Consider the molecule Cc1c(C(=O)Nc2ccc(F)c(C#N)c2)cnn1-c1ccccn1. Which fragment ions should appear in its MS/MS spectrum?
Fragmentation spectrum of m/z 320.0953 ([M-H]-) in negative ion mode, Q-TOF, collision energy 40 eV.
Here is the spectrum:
mass: 93.0453, i: 40, ann: C5H5N2-; mass: 108.0251, i: 4, ann: C6H3FN-; mass: 117.0465, i: 6; mass: 135.0368, i: 100, ann: C7H4FN2-; mass: 158.0722, i: 15, ann: C9H8N3-; mass: 161.0156, i: 6, ann: C8H2FN2O-
Collision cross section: 176.7
